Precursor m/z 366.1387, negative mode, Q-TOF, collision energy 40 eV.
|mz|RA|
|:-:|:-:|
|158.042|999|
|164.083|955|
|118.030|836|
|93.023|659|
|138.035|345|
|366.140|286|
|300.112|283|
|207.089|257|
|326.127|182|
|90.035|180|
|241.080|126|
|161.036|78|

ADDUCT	[M-H]-
PRECURSOR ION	C16H18F2N5O3-
FORMULA	C16H19F2N5O3
SMILES	COCc1nc2n(n1)CC(NC(=O)c1ccnc(OCC(F)F)c1)CC2
